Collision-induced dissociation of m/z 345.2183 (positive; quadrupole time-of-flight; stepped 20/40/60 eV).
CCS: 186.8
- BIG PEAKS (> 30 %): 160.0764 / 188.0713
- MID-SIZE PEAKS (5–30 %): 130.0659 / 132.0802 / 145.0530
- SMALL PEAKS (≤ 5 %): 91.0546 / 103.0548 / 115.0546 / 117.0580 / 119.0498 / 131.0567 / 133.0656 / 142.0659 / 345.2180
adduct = [M+H]+
formula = C20H28N2O3
smiles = C1(C(C)C)OCCCC1CNC(=O)CN1CCc2ccccc2C1=O
name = 2-(1-oxo-1,2,3,4-tetrahydroisoquinolin-2-yl)-N-{[2-(propan-2-yl)oxan-3-yl]methyl}acetamide
